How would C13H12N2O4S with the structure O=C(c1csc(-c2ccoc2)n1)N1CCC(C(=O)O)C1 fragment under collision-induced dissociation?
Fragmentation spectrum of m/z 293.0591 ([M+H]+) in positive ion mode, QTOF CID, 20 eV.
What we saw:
<mz_array>293.0598 275.0491 196.0069 177.9964 98.0610</mz_array>
<intensity_array>100 11 14 95 6</intensity_array>
CCS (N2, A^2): 163.4
